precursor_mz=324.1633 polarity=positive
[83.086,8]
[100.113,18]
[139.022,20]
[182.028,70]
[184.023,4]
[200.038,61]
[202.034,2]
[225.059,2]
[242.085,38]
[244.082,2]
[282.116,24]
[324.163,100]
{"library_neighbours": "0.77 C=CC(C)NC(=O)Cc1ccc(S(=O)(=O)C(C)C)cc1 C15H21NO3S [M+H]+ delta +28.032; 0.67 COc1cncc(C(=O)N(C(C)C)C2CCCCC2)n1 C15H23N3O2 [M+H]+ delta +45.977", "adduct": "[M+H]+", "neutral_mass": "323.1555", "formula": "C17H25NO3S", "fragments": "282.116 C14H20NO3S+; 242.085 C11H16NO3S+; 200.038 C8H10NO3S+; 182.028 C8H8NO2S+; 139.022 C7H7OS+; 100.113 C6H14N+; 83.086 C6H11+", "neutral_losses": "C3H6 (propene) to 282.116", "name": "N-[(1-methylcyclobutyl)methyl]-2-[4-(propane-2-sulfonyl)phenyl]acetamide", "smiles": "CC(C)S(=O)(=O)c1ccc(CC(=O)NCC2(C)CCC2)cc1", "instrument": "Bruker timsTOF Pro 2", "collision_energy": "20 eV", "ccs": "185.4"}
